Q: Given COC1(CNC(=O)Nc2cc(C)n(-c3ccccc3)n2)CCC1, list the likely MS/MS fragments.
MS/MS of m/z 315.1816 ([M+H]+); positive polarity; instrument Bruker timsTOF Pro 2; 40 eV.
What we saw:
67.054 (7, C5H7+), 84.081 (21, C5H10N+), 117.058 (4), 130.066 (5), 131.062 (7), 132.081 (6), 133.076 (5), 157.076 (6, C10H9N2+), 160.051 (3), 174.103 (13, C10H12N3+), 200.082 (100, C11H10N3O+)
